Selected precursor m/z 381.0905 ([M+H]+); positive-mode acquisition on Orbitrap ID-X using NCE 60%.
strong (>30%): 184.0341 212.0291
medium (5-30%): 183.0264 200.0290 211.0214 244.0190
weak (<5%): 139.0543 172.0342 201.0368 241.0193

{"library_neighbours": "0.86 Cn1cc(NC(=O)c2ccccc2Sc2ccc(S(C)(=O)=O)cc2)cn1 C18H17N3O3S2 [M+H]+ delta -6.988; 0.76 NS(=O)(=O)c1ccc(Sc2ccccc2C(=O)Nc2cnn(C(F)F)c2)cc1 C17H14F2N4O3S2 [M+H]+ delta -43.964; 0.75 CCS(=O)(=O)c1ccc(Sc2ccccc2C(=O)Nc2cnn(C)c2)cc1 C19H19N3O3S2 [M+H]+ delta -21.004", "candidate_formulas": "C20H16N2O4S (+0.4 ppm), C15H14ClF5N4 (+1.3 ppm), C14H22Cl2N4O2S (-2.2 ppm), C9H16ClF3N6O5 (+2.5 ppm); 88 CHNOPSFCl formulas within 5 ppm", "formula": "C20H16N2O4S", "precursor_ion": "C20H17N2O4S+", "class": "Anilides", "smiles": "COc1ccccc1NC(=O)c1ccccc1Sc1ccc([N+](=O)[O-])cc1", "name": "RN-18"}
